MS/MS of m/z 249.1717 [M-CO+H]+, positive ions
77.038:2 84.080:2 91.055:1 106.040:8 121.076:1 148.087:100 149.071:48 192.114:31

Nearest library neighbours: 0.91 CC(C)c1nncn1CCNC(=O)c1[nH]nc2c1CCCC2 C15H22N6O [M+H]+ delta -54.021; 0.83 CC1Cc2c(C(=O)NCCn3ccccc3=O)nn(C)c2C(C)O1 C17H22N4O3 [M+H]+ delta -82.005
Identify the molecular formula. C14H20N4O2
Annotate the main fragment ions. 192.114 C10H14N3O+; 149.071 C8H9N2O+; 148.087 C8H10N3+
Identify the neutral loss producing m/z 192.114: C3H7N
Degrees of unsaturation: 7
Structure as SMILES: CC1(C)C(=O)NCCN1C(=O)c1[nH]nc2c1CCCC2
Which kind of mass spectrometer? Bruker timsTOF Pro 2
Which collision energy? 40 eV
Collision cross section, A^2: 161.2
